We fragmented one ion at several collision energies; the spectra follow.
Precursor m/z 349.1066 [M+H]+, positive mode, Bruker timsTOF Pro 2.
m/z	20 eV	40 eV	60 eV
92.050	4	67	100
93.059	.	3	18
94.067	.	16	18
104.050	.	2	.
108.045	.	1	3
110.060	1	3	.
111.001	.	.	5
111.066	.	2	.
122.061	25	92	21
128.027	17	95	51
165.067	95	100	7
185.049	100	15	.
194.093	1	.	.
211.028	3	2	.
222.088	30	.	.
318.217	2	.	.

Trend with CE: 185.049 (C8H10ClN2O+) dominant early, 92.050 (C6H6N+) dominant late.
Fragments	185.049 C8H10ClN2O+, 165.067 C8H9N2O2+, 128.027 C6H7ClN+, 122.061 C7H8NO+, 94.067 C6H8N+, 93.059 C6H7N+, 92.050 C6H6N+
Formula	C16H17ClN4O3
Name	N-(4-chlorophenyl)-2-({[(2-methoxypyridin-3-yl)methyl]carbamoyl}amino)acetamide
Smiles	N(Cc1cccnc1OC)C(=O)NCC(=O)Nc1ccc(Cl)cc1
